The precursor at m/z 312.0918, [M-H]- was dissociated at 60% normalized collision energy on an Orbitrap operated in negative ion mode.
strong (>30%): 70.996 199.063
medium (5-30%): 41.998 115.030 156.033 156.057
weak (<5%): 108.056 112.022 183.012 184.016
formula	C15H15N5OS
fragments	199.063 C10H7N4O-; 156.057 C9H6N3-; 112.022 C5H6NS-; 41.998 CNO-
smiles	Cc1nc(-c2cccc(NC(=O)c3sc(C)nc3C)c2)n[nH]1
